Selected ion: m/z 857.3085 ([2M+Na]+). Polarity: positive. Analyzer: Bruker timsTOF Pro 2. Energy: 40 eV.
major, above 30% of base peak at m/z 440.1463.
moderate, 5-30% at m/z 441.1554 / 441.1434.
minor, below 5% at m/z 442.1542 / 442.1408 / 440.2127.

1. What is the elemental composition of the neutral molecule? C18H23N7O3S
